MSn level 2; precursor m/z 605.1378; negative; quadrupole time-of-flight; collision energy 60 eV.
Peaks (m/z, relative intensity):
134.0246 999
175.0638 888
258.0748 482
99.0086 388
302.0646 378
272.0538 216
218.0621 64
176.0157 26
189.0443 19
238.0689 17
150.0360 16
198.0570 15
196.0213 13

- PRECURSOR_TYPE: [2M-H]-
- Chemical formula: C13H12F3NO4
- What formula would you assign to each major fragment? 302.0646 C13H11F3NO4-, 272.0538 C12H9F3NO3-, 258.0748 C12H11F3NO2-, 218.0621 C12H9FNO2-, 175.0638 C10H9NO2-, 134.0246 C7H4NO2-, 99.0086 C4H3O3-
- Present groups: carboxylic acid; lactam; benzene ring; trifluoromethyl
- Proposed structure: O=C(O)C1CC(=O)N(c2ccc(OCC(F)(F)F)cc2)C1
